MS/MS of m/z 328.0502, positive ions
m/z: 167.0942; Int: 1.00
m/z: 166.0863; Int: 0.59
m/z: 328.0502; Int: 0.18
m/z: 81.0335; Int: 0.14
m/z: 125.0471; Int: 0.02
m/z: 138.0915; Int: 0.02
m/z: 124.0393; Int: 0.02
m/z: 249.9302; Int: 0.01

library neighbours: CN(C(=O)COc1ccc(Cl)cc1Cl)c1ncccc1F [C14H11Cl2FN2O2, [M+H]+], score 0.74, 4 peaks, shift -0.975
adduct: [M+H]+
neutral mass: 327.0429
candidate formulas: C15H15Cl2NO3 (+0.1 ppm), C8H14ClF4N3O2S (-0.7 ppm), C8H8F3N5O6 (+0.8 ppm); 44 CHNOPSFCl formulas within 5 ppm
formula: C15H15Cl2NO3
smiles: CC(C)NC(=O)c1ccc(COc2cc(Cl)ccc2Cl)o1
name: 5-[(2,5-dichlorophenoxy)methyl]-N-isopropyl-2-furamide
instrument: Orbitrap ID-X
collision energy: 20% (normalized)
